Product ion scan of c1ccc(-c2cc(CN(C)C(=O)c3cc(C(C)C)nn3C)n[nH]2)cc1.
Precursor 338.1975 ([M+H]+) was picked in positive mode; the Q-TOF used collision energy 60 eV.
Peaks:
peak & Product m/z & Rel. Int. & Ion \\
1 & 128.0629 & 100 &  \\
2 & 127.0552 & 42 &  \\
3 & 151.0875 & 33 & C8H11N2O+ \\
4 & 157.0772 & 26 & C10H9N2+ \\
5 & 108.0690 & 9 & C6H8N2+ \\
6 & 83.0615 & 7 & C4H7N2+ \\
7 & 103.0551 & 6 &  \\
Ion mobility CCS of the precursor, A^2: 191.0
